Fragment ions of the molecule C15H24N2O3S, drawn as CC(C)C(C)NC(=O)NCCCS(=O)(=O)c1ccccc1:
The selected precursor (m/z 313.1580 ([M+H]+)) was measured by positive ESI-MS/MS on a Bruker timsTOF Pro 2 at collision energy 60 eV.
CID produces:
# tall, above 30% of base peak
77.039
# medium, 5-30%
97.011	125.006	141.001
Ion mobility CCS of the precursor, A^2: 175.3
